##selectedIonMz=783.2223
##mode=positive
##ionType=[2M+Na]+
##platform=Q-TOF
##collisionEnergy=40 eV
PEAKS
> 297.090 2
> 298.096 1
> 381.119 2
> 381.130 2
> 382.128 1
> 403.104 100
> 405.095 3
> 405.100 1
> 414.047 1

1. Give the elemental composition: C16H20N4O5S
2. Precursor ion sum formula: C32H40N8NaO10S2+
